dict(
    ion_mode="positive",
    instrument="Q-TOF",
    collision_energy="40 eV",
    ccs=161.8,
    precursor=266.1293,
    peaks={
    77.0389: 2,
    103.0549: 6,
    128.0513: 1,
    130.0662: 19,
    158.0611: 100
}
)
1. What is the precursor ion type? [M+H]+
2. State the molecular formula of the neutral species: C16H15N3O
3. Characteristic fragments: 130.0662 = indolylmethyl (quinolinium); 77.0389 = phenyl
4. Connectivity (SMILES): Cn1cc(C(=O)NCc2ccccn2)c2ccccc21
5. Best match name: 1-methyl-N-[(pyridin-2-yl)methyl]-1H-indole-3-carboxamide
